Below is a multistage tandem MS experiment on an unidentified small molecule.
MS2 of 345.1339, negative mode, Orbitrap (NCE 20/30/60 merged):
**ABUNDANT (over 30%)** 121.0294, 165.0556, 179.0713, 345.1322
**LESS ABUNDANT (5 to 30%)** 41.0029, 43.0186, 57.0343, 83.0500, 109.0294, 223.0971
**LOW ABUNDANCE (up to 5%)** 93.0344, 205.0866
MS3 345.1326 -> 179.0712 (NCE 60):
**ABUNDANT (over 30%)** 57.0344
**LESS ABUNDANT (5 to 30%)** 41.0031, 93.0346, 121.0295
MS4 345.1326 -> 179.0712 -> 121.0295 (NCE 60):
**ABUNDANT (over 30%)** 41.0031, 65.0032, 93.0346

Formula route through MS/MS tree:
C19H21O6- -(C9H10O3)-> C10H11O3- -(C3H6O)-> C7H5O2-
Q: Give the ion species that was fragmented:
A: [M-H]-
Q: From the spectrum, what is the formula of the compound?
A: C19H22O6
Q: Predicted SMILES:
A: O=C(CCc1ccc(O)c(O)c1)CCC(O)Cc1ccc(O)c(O)c1
